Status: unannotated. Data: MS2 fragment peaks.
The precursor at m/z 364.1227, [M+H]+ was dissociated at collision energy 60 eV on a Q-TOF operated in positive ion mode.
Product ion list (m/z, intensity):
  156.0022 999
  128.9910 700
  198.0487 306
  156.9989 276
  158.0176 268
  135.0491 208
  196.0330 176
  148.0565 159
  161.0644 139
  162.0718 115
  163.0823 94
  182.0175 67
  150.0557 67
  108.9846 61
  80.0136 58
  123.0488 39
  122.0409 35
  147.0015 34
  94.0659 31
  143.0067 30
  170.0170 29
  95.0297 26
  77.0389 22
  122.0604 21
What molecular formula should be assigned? C18H19ClFN3O2. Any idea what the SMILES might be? O=C(NC1CCN(c2ccc(F)c(Cl)c2)C1)c1onc2c1CCCC2.
